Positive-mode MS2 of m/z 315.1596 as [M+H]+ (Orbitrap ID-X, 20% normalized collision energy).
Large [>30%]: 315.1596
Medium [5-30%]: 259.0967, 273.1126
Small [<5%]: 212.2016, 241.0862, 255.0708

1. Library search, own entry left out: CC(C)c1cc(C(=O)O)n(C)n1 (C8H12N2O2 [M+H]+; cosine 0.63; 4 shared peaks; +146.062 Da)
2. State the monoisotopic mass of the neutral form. 314.1518
3. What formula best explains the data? C19H22O4
4. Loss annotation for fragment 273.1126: C3H6
5. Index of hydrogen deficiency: 9
6. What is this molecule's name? Rutamarin alcohol
7. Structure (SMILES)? C=CC(C)(C)c1cc2cc3c(cc2oc1=O)OC(C(C)(C)O)C3
8. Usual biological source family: Rutaceae
